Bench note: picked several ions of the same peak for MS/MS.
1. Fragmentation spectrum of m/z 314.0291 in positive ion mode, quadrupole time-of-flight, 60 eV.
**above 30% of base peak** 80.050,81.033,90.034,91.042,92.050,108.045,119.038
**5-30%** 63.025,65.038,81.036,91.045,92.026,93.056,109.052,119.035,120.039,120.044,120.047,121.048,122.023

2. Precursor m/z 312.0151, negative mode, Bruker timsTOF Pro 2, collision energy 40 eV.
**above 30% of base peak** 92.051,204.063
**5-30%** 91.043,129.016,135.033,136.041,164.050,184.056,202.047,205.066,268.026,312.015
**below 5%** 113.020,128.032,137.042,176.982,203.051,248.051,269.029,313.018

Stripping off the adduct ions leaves 313.0218 from 314.0291 as [M+H]+; 313.0224 from 312.0151 as [M-H]-.
- Which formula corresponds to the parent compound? C13H9F2NO4S
- Assign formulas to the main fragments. from the [M+H]+ precursor, 92.026 C6H4O+, 91.042 C6H5N+, 90.034 C6H4N+
- SMILES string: O=C(O)c1ccc(NS(=O)(=O)c2cc(F)cc(F)c2)cc1
- Exam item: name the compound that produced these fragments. 4-(3,5-difluorobenzenesulfonamido)benzoic acid
